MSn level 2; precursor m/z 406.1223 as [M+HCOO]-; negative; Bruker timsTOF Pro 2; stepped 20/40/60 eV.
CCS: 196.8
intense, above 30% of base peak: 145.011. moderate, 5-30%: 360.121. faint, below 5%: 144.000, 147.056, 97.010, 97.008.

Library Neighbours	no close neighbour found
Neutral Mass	361.1238
Formula	C18H17F2N3O3
Fragments	147.056 C8H7N2O-, 145.011 C6H3F2O2-, 97.010 C5H2FO-
Smiles	c1(F)ccc(F)c2c1OC1CN(C(=O)NCc3ccncc3C)CC1O2
